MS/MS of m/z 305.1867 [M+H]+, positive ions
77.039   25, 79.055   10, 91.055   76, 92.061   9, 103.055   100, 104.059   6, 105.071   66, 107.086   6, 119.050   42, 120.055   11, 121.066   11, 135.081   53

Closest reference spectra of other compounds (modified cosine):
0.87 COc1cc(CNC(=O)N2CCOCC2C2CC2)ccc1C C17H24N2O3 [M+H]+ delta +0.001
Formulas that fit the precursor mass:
C14H25FN2O4 (-1.4 ppm), C17H24N2O3 (+2.4 ppm), C12H25ClN6O (+5.2 ppm), C10H21FN8O2 (+7.5 ppm), C17H27ClF2 (+8.2 ppm); 15 CHNOPSFCl formulas within 10 ppm
So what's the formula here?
C17H24N2O3
Can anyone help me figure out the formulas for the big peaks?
135.081 C9H11O+; 121.066 C8H9O+; 119.050 C8H7O+; 105.071 C8H9+; 103.055 C8H7+; 91.055 C7H7+; 79.055 C6H7+; 77.039 C6H5+
Indicative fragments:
91.055 = benzyl/tropylium, 77.039 = phenyl
Enter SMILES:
COC(=O)C(c1ccccc1C)N1CCCC(CC(N)=O)C1
MS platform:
Bruker timsTOF Pro 2
CE:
60 eV
Collision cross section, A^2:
172.6
